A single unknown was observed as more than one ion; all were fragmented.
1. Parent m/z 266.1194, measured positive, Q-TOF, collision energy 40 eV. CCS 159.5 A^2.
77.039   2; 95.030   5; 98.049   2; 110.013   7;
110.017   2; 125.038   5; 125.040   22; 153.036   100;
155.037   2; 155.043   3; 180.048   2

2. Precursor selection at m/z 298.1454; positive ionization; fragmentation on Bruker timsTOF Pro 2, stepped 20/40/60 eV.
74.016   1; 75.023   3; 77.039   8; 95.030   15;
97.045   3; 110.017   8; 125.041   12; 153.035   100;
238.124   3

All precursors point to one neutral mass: 297.1383 from 266.1194 as [M+H-CH3OH]+, 297.1381 from 298.1454 as [M+H]+.
Question: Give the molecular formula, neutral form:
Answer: C15H20FNO4
Question: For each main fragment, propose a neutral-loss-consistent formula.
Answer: from the [M+H]+ precursor, 153.035 C8H6FO2+, 125.041 C7H6FO+, 110.017 C6H3FO+, 95.030 C6H4F+, 77.039 C6H5+
Question: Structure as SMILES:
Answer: COC(=O)C(CC(C)C)NC(=O)c1ccc(OC)c(F)c1
